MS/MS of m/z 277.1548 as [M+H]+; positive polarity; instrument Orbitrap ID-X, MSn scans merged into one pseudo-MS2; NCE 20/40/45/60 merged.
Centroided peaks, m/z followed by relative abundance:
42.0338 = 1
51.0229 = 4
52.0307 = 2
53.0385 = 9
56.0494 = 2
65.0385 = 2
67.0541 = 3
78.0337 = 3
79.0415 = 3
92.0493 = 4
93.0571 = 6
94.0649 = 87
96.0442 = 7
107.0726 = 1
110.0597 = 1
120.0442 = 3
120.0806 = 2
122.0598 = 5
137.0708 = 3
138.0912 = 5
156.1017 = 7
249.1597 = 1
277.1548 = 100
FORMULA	C15H20N2O3
PRECURSOR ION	C15H21N2O3+
FRAGMENTS	156.1017 C8H14NO2+; 138.0912 C8H12NO+; 122.0598 C7H8NO+; 96.0442 C5H6NO+; 94.0649 C6H8N+; 93.0571 C6H7N+; 92.0493 C6H6N+; 53.0385 C4H5+
RDBE	7
SMILES	C(=O)(O)CCC1CCN(C(=O)c2ccnc(C)c2)CC1
